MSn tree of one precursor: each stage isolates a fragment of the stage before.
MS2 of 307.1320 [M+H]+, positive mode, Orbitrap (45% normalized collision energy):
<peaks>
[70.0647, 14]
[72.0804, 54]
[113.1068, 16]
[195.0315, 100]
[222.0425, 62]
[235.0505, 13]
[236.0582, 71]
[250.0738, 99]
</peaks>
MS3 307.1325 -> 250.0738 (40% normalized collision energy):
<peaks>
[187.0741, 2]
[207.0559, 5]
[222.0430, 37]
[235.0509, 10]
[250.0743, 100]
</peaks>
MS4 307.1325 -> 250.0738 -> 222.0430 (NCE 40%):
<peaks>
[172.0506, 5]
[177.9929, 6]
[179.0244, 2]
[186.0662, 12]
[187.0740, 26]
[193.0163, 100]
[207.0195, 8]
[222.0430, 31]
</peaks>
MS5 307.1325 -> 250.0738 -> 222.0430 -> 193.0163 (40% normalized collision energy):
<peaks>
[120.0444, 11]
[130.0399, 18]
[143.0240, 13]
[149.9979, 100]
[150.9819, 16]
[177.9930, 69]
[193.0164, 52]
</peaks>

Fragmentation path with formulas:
C15H20ClN4O+ -(C3H7N)-> C12H13ClN3O+ -(C2H4)-> C10H9ClN3O+ -(CH3N)-> C9H6ClN2O+
{"formula": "C15H19ClN4O", "smiles": "COc1cc2ncnc(N3CCCN(C)CC3)c2cc1Cl"}
